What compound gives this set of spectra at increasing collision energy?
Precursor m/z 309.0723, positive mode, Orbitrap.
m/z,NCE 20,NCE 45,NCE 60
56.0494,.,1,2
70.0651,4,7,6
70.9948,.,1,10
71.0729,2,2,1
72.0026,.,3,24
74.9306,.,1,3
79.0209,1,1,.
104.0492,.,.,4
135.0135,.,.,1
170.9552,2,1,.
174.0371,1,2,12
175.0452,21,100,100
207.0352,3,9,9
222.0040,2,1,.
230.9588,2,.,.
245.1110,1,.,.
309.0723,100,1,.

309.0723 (C14H17N2O2S2+) rules the low-energy spectrum, and 175.0452 (C10H9NS+) rules the high-energy one.
Adduct: [M+H]+
Fragments: 175.0452 C10H9NS+; 174.0371 C10H8NS+
Formula: C14H16N2O2S2
Smiles: c1cc(S(=O)(=O)NC2(C)CC2)ccc1-c1nc(C)cs1
